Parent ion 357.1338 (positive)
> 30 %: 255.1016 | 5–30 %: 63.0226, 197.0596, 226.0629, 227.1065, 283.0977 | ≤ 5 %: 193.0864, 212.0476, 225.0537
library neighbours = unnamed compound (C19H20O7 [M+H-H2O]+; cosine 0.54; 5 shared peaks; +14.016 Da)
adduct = [M+H]+
neutral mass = 356.1260
candidate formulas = C11H14F2N10O2 (-1.1 ppm), C20H20O6 (+1.5 ppm), C15H21ClN4O4 (+3.9 ppm); 40 CHNOPSFCl formulas within 5 ppm
formula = C20H20O6
class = Benzopyrans / 1-benzopyrans
smiles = CCCc1cc2c(=O)c(-c3ccc(C(=O)OCC)o3)coc2cc1OC
instrument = Orbitrap ID-X
collision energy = NCE 60%
